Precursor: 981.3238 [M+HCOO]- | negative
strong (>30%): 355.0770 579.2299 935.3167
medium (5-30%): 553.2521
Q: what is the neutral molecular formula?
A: C48H54Cl2N10O2S2
Q: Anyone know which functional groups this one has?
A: amide; benzene ring; thiophene; aryl chloride; long alkyl chain
Q: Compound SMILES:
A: Cc1sc2c(c1C)C(c1ccc(Cl)cc1)=NC(CC(=O)NCCCCCCCCCCNC(=O)CC1N=C(c3ccc(Cl)cc3)c3c(sc(C)c3C)-n3c(C)nnc31)c1nnc(C)n1-2
Q: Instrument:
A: Orbitrap ID-X
Q: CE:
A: NCE 20%
